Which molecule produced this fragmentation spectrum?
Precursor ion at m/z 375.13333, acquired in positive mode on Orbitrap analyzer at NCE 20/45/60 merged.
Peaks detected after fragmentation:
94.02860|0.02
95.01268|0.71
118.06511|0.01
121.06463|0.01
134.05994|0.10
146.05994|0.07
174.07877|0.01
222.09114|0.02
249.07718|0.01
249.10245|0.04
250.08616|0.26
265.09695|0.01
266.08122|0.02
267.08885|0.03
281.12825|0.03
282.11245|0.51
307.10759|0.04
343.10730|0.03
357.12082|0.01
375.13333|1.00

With [M+H]+ as the ion type, we get M = 375.13333 - 1.0073 = 374.1261.
There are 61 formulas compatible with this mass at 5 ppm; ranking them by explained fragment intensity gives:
C12H16F2N8O4 -0.5 ppm, 99%
C17H19ClN6O2 +0.7 ppm, 99%
C22H18N2O4 -1.6 ppm, 99%
C13H20FN6O4P -1.9 ppm, 99%
C14H20ClFN6O3 -2.4 ppm, 99%
Fragment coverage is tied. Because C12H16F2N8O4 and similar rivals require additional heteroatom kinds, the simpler C22H18N2O4 is chosen (-1.6 ppm; RDBE 15).
Fragment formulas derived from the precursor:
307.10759 C18H15N2O3+, loss of C4H4O
281.12825 C17H17N2O2+, loss of C5H2O2
250.08616 C16H12NO2+, loss of C6H7NO2
249.10245 C16H13N2O+, loss of C6H6O3
95.01268 C5H3O2+, loss of C17H16N2O2
Formula C22H18N2O4 - structure c1ccc(-c2c(NC(=O)c3ccco3)n(C)c3ccccc3c2=O)c(OC)c1.
